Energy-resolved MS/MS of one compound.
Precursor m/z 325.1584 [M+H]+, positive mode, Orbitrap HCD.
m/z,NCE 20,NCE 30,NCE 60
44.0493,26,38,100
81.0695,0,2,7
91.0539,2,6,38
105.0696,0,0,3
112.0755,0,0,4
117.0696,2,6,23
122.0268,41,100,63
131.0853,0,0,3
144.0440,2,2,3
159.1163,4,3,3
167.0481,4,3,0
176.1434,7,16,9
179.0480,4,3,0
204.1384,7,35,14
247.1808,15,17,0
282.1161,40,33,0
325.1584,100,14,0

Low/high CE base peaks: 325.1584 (C16H25N2O3S+) / 44.0493 (C2H6N+).
fragments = 282.1161 C14H20NO3S+; 247.1808 C15H23N2O+; 204.1384 C13H18NO+; 176.1434 C12H18N+; 122.0268 C3H8NO2S+; 117.0696 C9H9+; 91.0539 C7H7+; 44.0493 C2H6N+
formula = C16H24N2O3S
smiles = CN(CC(=O)N1CCCCC(c2ccccc2)C1)S(C)(=O)=O
